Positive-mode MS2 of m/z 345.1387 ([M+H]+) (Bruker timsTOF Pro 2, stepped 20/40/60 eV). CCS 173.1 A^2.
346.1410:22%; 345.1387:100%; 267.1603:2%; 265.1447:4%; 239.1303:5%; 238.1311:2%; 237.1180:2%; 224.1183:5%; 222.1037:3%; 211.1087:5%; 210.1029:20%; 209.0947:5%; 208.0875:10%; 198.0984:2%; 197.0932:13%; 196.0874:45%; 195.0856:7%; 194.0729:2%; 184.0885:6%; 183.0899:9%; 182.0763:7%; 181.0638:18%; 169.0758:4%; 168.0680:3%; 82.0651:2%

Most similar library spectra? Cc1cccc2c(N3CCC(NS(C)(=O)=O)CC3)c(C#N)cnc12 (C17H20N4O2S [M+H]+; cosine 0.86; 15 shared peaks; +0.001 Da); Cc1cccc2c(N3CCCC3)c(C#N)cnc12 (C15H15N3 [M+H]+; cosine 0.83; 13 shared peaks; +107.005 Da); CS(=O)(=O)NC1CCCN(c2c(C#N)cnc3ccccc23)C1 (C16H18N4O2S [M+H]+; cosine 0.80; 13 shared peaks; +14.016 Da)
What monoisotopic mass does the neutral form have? 344.1307
Formula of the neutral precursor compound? C17H20N4O2S
Putative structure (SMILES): Cc1cccc2c(N3CCCN(S(C)(=O)=O)CC3)c(C#N)cnc12
